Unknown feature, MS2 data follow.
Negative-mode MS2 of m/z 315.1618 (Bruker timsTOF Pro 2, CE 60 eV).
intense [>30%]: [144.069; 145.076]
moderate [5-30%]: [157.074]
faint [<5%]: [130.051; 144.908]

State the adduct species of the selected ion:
[M-H]-
Candidate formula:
C20H20N4
Putative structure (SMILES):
Cc1ccc2[nH]c(C3CCCN3Cc3ccc(C#N)cc3)nc2c1
Which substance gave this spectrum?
4-{[2-(5-methyl-1H-1,3-benzodiazol-2-yl)pyrrolidin-1-yl]methyl}benzonitrile
